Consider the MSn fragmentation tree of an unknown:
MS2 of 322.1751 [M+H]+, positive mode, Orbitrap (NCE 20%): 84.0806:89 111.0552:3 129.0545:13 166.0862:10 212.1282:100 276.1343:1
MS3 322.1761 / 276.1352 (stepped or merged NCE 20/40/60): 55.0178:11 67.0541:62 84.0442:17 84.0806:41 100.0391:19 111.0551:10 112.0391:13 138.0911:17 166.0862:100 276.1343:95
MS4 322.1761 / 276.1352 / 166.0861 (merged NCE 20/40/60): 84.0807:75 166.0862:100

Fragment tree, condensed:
C16H24N3O4+, minus C2H6O gives C14H18N3O3+, minus C5H6N2O gives C9H12NO2+
What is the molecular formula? C16H23N3O4. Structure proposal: c1(OC2CCCN(C(=O)CCC(=O)OCC)C2)ccnc(C)n1.
